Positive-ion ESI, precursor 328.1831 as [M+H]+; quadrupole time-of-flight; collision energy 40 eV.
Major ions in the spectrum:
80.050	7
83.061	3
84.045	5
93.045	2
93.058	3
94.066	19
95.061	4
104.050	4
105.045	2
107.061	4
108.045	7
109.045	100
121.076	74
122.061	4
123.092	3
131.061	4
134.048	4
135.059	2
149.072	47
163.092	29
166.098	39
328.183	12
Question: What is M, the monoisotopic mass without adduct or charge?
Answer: 327.1747
Question: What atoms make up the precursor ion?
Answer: C19H23FN3O+
Question: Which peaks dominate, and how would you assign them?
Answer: 166.098 C8H12N3O+, 163.092 C11H12F+, 149.072 C8H9N2O+, 121.076 C7H9N2+, 109.045 C7H6F+, 108.045 C6H6NO+, 94.066 C6H8N+, 84.045 C4H6NO+
Question: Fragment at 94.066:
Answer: C6H8N+
Question: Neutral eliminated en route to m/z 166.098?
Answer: C11H11F
Question: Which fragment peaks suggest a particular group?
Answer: 109.045 = fluorobenzyl
Question: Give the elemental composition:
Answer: C19H22FN3O
Question: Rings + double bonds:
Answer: 10
Question: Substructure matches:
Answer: amide, benzene ring, pyrazole, aryl fluoride
Question: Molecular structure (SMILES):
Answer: Cn1cc(C2CC2C(=O)NC2(c3ccc(F)cc3)CCCC2)cn1
